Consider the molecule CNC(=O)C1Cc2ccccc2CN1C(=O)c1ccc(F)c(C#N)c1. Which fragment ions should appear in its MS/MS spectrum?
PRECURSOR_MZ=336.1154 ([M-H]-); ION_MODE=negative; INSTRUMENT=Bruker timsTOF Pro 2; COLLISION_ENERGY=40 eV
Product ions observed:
120.0257,100.0; 100.0194,68.2; 158.0615,44.0; 74.0037,12.9
130.0661,12.5; 115.0553,6.3; 197.0717,6.1; 172.0764,5.3
263.0652,3.9; 215.0817,2.9; 156.0470,2.8; 250.0546,2.7
182.0489,2.4; 184.0404,2.2
Collision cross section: 186.7
